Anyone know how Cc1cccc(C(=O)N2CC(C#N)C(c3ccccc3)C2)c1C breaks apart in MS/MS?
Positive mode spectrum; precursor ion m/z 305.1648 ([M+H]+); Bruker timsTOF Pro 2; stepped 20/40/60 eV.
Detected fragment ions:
77.0392 5 C6H5+
79.0548 5 C6H7+
91.0547 3 C7H7+
103.0547 4 C8H7+
105.0341 3 C7H5O+
105.0702 28 C8H9+
115.0547 13 C9H7+
127.0546 6 C10H7+
128.0618 17 C10H8+
129.0700 29 C10H9+
133.0650 30 C9H9O+
143.0734 5 C10H9N+
156.0810 14 C11H10N+
199.0871 11 C12H11N2O+
305.1659 100 C20H21N2O+
CCS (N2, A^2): 176.6
